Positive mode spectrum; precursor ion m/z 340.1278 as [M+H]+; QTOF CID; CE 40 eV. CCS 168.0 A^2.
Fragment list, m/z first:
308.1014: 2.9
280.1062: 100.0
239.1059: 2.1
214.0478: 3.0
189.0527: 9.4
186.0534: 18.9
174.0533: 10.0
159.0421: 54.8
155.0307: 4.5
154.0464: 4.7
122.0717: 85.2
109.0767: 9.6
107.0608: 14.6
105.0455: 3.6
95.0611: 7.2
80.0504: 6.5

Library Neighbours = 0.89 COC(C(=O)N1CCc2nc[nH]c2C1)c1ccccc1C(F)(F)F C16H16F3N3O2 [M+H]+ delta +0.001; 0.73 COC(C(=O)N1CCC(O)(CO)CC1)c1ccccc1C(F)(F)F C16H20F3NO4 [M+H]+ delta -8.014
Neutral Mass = 339.1195
Formula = C16H16F3N3O2
Smiles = COC(C(=O)N1CCc2cn[nH]c2C1)c1ccccc1C(F)(F)F
